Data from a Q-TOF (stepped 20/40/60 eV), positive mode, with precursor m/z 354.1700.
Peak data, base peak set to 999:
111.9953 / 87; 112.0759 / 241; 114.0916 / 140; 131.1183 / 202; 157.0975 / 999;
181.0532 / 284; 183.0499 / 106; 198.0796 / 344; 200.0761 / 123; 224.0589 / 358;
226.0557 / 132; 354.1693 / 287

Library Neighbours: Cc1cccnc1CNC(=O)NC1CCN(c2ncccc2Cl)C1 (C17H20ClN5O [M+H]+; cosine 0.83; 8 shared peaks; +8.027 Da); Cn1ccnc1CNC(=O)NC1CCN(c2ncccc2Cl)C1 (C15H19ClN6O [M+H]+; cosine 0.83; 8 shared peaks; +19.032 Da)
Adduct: [M+H]+
Neutral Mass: 353.1619
Candidate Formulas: C11H21F2N7O4 (+1.2 ppm), C16H24ClN5O2 (+2.5 ppm), C13H25ClF5N3 (-8.5 ppm), C16H29F2NOS2 (-8.9 ppm); 49 CHNOPSFCl formulas within 10 ppm
Formula: C16H24ClN5O2
Precursor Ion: C16H25ClN5O2+
Rdbe: 7
Smiles: O=C(NCC1CN(C)CCO1)NC1CCN(c2ncccc2Cl)C1
